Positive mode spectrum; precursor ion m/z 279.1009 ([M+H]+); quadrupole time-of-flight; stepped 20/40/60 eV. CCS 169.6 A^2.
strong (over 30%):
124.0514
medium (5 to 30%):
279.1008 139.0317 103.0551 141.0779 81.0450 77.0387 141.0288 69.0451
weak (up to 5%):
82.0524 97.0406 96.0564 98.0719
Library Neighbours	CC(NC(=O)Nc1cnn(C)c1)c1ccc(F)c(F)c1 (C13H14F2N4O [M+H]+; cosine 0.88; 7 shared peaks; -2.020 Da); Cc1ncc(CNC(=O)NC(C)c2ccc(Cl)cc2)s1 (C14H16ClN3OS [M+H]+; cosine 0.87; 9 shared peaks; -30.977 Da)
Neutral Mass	278.0934
Formula	C13H15ClN4O
Precursor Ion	C13H16ClN4O+
Fragments	139.0317 C8H8Cl+, 124.0514 C5H6N3O+, 103.0551 C8H7+
Smiles	CC(NC(=O)Nc1cnn(C)c1)c1cccc(Cl)c1
